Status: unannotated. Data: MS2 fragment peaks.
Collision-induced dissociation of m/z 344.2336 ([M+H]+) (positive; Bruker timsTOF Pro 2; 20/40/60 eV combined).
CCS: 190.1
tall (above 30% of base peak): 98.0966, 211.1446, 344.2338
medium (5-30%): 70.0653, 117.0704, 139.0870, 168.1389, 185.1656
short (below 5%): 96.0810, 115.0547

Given [M+H]+, one obtains M = 344.2336 - 1.0073 = 343.2263 Da.
20 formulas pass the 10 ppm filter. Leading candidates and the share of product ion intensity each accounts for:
C20H29N3O2 +1.0 ppm, 100%
C17H30FN3O3 -2.3 ppm, 92%
C17H33N3O2S -8.8 ppm, 92%
With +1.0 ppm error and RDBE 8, C20H29N3O2 fits the fragments better than the alternatives.
Assign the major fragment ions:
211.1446 C11H19N2O2+, loss of C9H11N
185.1656 C10H21N2O+, loss of C10H9NO
139.0870 C7H11N2O+, loss of C13H19NO
117.0704 C9H9+, loss of C11H21N3O2
98.0966 C6H12N+, loss of C14H18N2O2
Which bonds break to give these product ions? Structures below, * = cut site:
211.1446 *C(=O)NC1CCN(CC2CCOC2)CC1
185.1656 *NC1CCN(CC2CCOC2)CC1
139.0870 *CN1CCC(NC(*)=O)CC1
117.0704 *C1Cc2ccccc2C1
Matched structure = 3-(2,3-dihydro-1H-inden-2-yl)-1-{1-[(oxolan-3-yl)methyl]piperidin-4-yl}urea, C20H29N3O2, O=C(NC1CCN(CC2CCOC2)CC1)NC1Cc2ccccc2C1
